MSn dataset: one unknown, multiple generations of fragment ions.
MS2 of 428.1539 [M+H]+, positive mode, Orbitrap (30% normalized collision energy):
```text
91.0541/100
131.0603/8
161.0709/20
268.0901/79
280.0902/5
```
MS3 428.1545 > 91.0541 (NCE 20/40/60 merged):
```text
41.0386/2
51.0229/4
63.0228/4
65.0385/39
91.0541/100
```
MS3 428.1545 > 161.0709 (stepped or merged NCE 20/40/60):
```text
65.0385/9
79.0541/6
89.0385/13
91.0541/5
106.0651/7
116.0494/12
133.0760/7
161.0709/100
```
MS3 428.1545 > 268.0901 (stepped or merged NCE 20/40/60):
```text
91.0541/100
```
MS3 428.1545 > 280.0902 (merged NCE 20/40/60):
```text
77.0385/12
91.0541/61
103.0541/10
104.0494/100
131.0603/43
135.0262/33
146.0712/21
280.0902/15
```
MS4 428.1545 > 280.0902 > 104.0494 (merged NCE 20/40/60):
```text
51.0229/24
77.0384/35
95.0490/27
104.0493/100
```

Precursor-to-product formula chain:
C24H22N5OS+ -(C17H15N5OS)-> C7H7+
C24H22N5OS+ -(C15H13N3S)-> C9H9N2O+
C24H22N5OS+ -(C9H8N2O)-> C15H14N3S+
C24H22N5OS+ -(C8H8N2O)-> C16H14N3S+ -(C9H8N2S)-> C7H6N+
FORMULA	C24H21N5OS
SMILES	Cc1[nH]c(=O)c(C#N)c(C)c1CSc1nnc(-c2ccccc2)n1Cc1ccccc1
